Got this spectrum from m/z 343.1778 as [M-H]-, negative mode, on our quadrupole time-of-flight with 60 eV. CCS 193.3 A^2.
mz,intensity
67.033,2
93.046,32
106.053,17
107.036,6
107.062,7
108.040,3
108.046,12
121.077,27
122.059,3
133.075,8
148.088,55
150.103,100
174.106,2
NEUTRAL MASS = 344.1848
PRECURSOR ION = C18H23N4O3-
FRAGMENTS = 150.103 C8H12N3-, 148.088 C8H10N3-, 121.077 C7H9N2-, 108.046 C6H6NO-, 93.046 C5H5N2-
FORMULA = C18H24N4O3
GROUPS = amide, alcohol, pyridine, piperidine, imidazole
SMILES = Cc1ccn(CC(C)(O)C(=O)N2CCC(c3ncc[nH]3)CC2)c(=O)c1
